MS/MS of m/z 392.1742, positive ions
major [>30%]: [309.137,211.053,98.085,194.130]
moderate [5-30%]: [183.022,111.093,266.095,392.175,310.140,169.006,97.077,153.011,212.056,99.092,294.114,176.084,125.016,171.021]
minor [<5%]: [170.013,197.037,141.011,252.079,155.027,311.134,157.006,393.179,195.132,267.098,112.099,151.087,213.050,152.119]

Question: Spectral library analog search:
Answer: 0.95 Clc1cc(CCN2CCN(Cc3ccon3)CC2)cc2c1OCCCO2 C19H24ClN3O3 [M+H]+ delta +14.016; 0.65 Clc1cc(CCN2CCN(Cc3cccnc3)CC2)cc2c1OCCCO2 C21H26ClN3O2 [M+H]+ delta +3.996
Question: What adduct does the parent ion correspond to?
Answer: [M+H]+
Question: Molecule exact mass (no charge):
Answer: 391.1663
Question: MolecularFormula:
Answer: C20H26ClN3O3
Question: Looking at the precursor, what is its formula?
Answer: C20H27ClN3O3+
Question: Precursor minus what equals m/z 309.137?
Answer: C4H5NO
Question: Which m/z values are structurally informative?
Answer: 125.016 = chlorobenzyl
Question: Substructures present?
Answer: tertiary amine; benzene ring; piperazine; aryl chloride
Question: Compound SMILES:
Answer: Cc1cc(CN2CCN(CCc3cc(Cl)c4c(c3)OCCCO4)CC2)no1
Question: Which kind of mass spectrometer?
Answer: Bruker timsTOF Pro 2
Question: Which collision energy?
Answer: 40 eV
Question: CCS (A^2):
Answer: 187.8
